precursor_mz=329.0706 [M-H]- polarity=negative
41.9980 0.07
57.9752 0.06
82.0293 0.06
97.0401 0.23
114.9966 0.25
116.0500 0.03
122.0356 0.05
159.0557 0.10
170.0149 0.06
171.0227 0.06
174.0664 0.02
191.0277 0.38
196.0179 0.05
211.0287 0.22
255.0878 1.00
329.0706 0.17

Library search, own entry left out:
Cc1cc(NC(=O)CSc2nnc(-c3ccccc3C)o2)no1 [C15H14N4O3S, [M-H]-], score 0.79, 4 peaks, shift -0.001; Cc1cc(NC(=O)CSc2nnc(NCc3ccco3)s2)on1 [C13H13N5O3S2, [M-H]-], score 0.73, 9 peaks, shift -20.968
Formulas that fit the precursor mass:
C12H18ClF3N2OS (-0.5 ppm), C9H15N8O2PS (+0.7 ppm), C15H14N4O3S (-2.4 ppm); 40 CHNOPSFCl formulas within 5 ppm
Molecular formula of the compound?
C15H14N4O3S
Ion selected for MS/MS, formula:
C15H13N4O3S-
Fragment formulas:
211.0287 C7H7N4O2S-, 191.0277 C9H7N2OS-, 171.0227 C6H7N2O2S-, 114.9966 C3H3N2OS-, 97.0401 C4H5N2O-, 82.0293 C4H4NO-, 57.9752 CNS-, 41.9980 CNO-
Motif-indicating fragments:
41.9980 = cyanate
Candidate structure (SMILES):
Cc1cc(NC(=O)CSc2nnc(Cc3ccccc3)o2)no1
Instrument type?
Orbitrap ID-X
Energy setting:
NCE 15
